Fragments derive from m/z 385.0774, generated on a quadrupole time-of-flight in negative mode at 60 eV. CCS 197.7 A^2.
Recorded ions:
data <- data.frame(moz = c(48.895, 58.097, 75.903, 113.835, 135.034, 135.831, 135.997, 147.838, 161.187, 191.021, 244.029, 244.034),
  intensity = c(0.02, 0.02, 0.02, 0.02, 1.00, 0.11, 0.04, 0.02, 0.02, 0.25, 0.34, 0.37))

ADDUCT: [M-H]-
FORMULA: C18H15FN4O3S
SMILES: O=C(O)C1CCCN1C(=O)c1nc(-c2cccs2)n(-c2ccc(F)cc2)n1
